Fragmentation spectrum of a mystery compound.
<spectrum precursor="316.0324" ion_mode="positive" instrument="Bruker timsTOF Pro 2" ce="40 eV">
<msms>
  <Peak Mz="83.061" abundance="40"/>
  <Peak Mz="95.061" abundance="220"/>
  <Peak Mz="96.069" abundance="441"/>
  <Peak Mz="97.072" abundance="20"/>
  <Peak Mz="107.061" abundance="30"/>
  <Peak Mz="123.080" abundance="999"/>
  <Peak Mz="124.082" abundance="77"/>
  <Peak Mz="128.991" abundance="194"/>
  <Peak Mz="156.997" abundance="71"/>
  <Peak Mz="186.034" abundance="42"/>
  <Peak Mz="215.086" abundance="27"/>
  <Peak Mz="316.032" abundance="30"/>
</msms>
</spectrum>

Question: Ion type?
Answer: [M+H]+
Question: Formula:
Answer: C12H11ClFN3O2S
Question: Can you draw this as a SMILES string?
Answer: Cc1cc(C)nc(NS(=O)(=O)c2cc(F)ccc2Cl)n1
